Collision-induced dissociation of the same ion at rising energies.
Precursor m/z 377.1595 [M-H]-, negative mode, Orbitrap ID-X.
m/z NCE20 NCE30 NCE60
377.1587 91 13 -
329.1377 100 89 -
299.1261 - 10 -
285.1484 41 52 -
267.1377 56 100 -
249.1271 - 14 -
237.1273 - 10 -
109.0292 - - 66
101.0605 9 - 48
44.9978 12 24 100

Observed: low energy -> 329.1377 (C19H21O5-) base peak; high energy -> 44.9978 (CHO2-) base peak.
{"fragments": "329.1377 C19H21O5-, 299.1261 C18H19O4-, 285.1484 C18H21O3-, 267.1377 C18H19O2-, 109.0292 C6H5O2-, 101.0605 C5H9O2-, 44.9978 CHO2-", "formula": "C20H26O7", "class": "Organoheterocyclic compounds > Lactones > Gamma butyrolactones", "smiles": "CC1CC2OCC3(O)CCC(O)C(C14CC(c1ccoc1)OC4=O)C23CO", "name": "challenge-201"}
